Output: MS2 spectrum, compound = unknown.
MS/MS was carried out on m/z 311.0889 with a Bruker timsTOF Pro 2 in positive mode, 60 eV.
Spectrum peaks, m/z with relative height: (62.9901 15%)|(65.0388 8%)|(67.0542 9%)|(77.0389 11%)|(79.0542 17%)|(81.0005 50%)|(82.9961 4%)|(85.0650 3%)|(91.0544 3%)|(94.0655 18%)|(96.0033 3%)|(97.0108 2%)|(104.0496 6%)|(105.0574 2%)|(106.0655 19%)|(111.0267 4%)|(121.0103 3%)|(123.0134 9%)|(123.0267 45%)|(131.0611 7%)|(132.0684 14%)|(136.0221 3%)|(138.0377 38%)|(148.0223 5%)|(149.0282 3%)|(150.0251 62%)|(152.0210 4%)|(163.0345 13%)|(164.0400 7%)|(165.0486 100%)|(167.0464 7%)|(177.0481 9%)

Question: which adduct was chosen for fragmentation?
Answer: [M+H]+
Question: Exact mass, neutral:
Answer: 310.0810
Question: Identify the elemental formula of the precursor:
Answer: C14H19N2O2S2+
Question: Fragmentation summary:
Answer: 165.0486 C8H9N2S+, 150.0251 C7H6N2S+, 81.0005 CH5O2S+, 77.0389 C6H5+, 62.9901 CH3OS+
Question: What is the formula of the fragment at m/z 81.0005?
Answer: CH5O2S+
Question: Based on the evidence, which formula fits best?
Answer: C14H18N2O2S2
Question: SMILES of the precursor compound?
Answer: c12cc(C)ccc1sc(NC(C)C1(S(C)(=O)=O)CC1)n2
